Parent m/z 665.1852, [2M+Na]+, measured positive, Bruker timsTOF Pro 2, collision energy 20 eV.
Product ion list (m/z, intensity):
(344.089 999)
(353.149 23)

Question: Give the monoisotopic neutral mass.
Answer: 321.0993
Question: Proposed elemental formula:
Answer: C14H16ClN5O2
Question: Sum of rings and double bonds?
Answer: 9
